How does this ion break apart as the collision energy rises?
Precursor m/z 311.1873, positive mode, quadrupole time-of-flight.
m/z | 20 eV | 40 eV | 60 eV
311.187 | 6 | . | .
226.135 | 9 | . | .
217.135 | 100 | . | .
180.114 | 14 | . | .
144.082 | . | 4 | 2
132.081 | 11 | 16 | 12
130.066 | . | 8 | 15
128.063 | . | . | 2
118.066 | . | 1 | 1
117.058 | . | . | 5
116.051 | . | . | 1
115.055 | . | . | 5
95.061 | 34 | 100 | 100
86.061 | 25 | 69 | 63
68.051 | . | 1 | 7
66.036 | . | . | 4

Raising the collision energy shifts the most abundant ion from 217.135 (C13H17N2O+) to 95.061 (C5H7N2+).
Adduct: [M+H]+
Formula: C18H22N4O
Name: 3-({4-[(3-methyl-1H-pyrazol-4-yl)methyl]morpholin-3-yl}methyl)-1H-indole
Smiles: C1OCCN(Cc2c[nH]nc2C)C1Cc1c[nH]c2ccccc12
